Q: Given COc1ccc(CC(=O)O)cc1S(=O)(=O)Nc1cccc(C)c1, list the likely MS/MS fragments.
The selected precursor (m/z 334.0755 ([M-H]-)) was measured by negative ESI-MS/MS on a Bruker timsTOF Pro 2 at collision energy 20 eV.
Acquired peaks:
168.998 ... 12 [C7H5O3S-], 170.026 ... 4, 258.059 ... 5 [C14H12NO2S-], 259.066 ... 8, 260.065 ... 5, 275.062 ... 100 [C14H13NO3S-], 290.085 ... 49 [C15H16NO3S-]
